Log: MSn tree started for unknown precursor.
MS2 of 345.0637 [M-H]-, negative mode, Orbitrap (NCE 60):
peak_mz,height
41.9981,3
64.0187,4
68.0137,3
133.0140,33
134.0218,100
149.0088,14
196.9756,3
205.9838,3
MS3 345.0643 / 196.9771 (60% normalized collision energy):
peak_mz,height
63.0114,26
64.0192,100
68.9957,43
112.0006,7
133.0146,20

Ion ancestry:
C13H12F3N4O2S-, minus C8H10N3 gives C5H2F3NO2S-
Q: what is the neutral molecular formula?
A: C13H13F3N4O2S
Q: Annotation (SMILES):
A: O=S(=O)(Nc1cnc(CC2CC2)nc1)c1c[nH]c(C(F)(F)F)c1
